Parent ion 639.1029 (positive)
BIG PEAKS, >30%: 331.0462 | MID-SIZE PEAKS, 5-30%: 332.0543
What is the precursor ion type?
[2M+Na]+
Proposed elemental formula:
C13H13FN4S2
How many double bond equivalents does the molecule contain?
9
Instrument:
Bruker timsTOF Pro 2
CE:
40 eV
Collision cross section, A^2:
228.6
